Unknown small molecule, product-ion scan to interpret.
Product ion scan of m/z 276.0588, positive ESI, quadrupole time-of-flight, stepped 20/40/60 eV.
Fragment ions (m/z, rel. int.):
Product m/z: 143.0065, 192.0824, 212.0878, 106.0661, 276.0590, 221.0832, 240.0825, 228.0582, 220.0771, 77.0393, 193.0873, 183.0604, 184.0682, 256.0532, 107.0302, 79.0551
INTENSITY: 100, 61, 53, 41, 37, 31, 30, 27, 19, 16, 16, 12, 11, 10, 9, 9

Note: [M+H-CH3OH]+ assumed; M = 276.0588 + 31.0189 = 307.0777 Da.
54 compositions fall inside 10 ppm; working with C16H15ClFNO2 (+0.7 ppm; RDBE 9).
Fragment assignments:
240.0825 C15H11FNO+, loss of hydrogen chloride (ClH)
221.0832 C15H11NO+, loss of ClFH
220.0771 C15H10NO+, loss of ClFH2
212.0878 C14H11FN+, loss of CHClO
143.0065 C7H5ClF+, loss of C8H7NO
Substructure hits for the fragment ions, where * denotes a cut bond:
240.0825 *Cc1cccc(NC(=O)Cc2c(*)cccc2F)c1
143.0065 *Cc1c(F)cccc1Cl
Hence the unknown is c1ccc(Cl)c(CC(=O)Nc2cccc(COC)c2)c1F, corresponding to C16H15ClFNO2.
